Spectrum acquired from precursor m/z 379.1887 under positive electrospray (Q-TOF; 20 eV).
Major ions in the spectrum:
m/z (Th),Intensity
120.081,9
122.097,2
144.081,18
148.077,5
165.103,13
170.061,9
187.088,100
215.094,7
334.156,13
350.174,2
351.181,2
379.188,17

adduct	[M+H]+
formula	C20H22N6O2
groups	amide, aniline nitrogen, benzene ring
smiles	CC(NC(=O)c1cccc(N(C)C)c1)c1ccc(-n2cc(C(N)=O)nn2)cc1
name	1-[4-(1-{[3-(dimethylamino)phenyl]formamido}ethyl)phenyl]-1H-1,2,3-triazole-4-carboxamide
